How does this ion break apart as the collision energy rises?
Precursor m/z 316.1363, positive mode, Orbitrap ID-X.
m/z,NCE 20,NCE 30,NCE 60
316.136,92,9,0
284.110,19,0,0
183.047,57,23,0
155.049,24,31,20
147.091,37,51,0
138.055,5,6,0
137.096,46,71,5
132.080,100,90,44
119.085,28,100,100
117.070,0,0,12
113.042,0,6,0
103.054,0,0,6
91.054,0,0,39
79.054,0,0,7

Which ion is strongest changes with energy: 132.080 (C9H10N+) at the low end, 119.085 (C9H11+) at the high end.
{"adduct": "[M+H]+", "formula": "C18H21NO2S", "smiles": "Cc1ccc(S(=O)(=O)N2CCc3ccccc3C2)c(C)c1C"}
